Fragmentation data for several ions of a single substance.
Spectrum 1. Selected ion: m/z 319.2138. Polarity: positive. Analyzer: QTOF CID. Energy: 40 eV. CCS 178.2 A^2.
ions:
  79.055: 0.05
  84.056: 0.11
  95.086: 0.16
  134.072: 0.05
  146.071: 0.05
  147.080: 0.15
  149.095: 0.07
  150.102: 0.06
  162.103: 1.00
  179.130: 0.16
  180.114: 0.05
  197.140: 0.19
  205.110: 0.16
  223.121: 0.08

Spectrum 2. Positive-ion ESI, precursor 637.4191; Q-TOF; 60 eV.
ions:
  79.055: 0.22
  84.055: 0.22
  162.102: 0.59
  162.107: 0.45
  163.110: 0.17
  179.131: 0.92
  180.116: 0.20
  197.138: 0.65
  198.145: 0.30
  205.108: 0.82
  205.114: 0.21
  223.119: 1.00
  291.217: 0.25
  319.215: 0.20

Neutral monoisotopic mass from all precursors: 318.2065 from 319.2138 as [M+H]+, 318.2059 from 637.4191 as [2M+H]+.
formula	C17H26N4O2
fragments	from the [2M+H]+ precursor, 223.119 C10H15N4O2+; 205.108 C10H13N4O+; 197.138 C9H17N4O+; 179.131 C9H15N4+; 162.102 C9H12N3+
smiles	Cn1cnnc1C1CC(O)C(CNC(=O)C(C2CC2)C2CC2)C1
